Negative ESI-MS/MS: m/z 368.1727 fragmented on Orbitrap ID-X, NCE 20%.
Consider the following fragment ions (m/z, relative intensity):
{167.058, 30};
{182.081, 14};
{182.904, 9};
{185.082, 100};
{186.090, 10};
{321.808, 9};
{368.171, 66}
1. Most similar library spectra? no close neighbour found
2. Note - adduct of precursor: [M-H]-
3. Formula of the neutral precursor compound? C19H23N5O3
4. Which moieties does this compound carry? methoxy, aniline nitrogen, benzene ring, pyrimidine
5. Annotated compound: trimetrexate
6. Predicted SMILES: COc1cc(NCc2ccc3nc(N)nc(N)c3c2C)cc(OC)c1OC
